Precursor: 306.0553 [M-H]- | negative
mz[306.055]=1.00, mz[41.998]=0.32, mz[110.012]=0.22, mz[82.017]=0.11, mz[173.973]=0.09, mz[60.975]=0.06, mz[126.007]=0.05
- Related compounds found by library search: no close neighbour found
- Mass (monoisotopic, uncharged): 307.0627
- Candidate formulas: C13H13N3O4S (-0.3 ppm), C11H15FNO6P (+1.5 ppm), C13H19ClFNS2 (-1.9 ppm); 30 CHNOPSFCl formulas within 5 ppm
- Neutral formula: C13H13N3O4S
- Main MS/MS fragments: 110.012 C4H2N2O2-, 82.017 C3H2N2O-, 41.998 CNO-
- Characteristic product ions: 41.998 = cyanate
- Which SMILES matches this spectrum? [nH]1cc(S(=O)(=O)N2CCc3ccccc3C2)c(=O)[nH]c1=O
- Instrument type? Orbitrap ID-X, MSn scans merged into one pseudo-MS2
- Collision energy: NCE 20/40/45/60 merged
